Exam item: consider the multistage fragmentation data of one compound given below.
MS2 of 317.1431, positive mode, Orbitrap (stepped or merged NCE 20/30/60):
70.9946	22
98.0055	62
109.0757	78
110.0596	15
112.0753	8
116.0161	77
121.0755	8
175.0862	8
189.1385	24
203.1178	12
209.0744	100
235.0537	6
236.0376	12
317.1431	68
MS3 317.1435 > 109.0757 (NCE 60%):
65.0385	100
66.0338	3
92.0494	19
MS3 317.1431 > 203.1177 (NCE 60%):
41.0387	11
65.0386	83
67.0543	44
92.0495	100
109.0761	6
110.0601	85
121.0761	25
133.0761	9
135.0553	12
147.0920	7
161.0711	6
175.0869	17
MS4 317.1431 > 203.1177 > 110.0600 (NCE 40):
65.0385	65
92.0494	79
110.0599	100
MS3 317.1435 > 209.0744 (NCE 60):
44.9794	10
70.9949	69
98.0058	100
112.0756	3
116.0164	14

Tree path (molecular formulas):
C16H21N4OS+ -(C10H12N2OS)-> C6H9N2+
C16H21N4OS+ -(C4H6N2S)-> C12H15N2O+ -(C6H7N)-> C6H8NO+
C16H21N4OS+ -(C6H8N2)-> C10H13N2OS+
adduct	[M+H]+
formula	C16H20N4OS
smiles	n1c(C)cccc1NC(=O)C1CCCN(Cc2cscn2)C1
